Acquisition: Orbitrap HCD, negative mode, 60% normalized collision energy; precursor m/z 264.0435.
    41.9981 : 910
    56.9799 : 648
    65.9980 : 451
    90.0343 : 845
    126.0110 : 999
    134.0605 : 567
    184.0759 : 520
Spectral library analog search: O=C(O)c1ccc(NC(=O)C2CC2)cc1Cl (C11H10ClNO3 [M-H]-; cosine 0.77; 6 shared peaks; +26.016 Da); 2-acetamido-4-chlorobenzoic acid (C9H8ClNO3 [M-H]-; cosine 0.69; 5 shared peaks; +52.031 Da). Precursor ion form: [M-H]-. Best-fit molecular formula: C13H12ClNO3. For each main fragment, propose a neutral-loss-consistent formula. 184.0759 C12H10NO-; 134.0605 C8H8NO-; 126.0110 C6H5ClN-; 90.0343 C6H4N-; 41.9981 CNO-. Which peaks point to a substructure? 41.9981 = cyanate. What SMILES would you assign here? c1cc(NC(=O)C2CC=CC2)cc(Cl)c1C(=O)O.
